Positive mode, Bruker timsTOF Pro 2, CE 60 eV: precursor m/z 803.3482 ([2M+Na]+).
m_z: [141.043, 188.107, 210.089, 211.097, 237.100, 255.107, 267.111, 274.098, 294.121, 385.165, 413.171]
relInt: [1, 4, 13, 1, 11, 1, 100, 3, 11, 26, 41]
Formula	C21H22N6O2
Fragments	267.111 C14H16N2NaO2+, 237.100 C13H14N2NaO+, 210.089 C12H13NNaO+
Smiles	CC1(C(=O)NCc2nnnn2-c2ccccc2)CCCN1C(=O)c1ccccc1
